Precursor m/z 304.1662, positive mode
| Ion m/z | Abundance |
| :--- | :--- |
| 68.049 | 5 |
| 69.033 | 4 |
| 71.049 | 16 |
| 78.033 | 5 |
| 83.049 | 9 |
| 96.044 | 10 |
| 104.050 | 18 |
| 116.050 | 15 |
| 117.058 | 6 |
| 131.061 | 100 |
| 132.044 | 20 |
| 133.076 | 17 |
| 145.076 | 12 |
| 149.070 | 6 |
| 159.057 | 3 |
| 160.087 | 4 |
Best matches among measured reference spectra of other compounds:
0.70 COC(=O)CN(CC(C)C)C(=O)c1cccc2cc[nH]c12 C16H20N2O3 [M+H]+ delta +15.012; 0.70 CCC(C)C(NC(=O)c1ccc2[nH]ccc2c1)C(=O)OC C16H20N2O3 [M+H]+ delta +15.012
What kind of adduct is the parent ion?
[M+H]+
Possible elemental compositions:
C8H23ClFN7O2 (+1.1 ppm), C16H21N3O3 (+2.1 ppm), C15H26ClNO3 (-4.0 ppm), C10H23F2N3O5 (-5.5 ppm), C11H21F4N3O2 (+6.4 ppm); 20 CHNOPSFCl formulas within 10 ppm
Neutral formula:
C16H21N3O3
Molecular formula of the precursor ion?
C16H22N3O3+
Canonical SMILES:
CCOCc1ccccc1-c1noc(C2OCCC2CN)n1
Instrument:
Bruker timsTOF Pro 2
Energy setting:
40 eV
CCS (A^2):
168.2
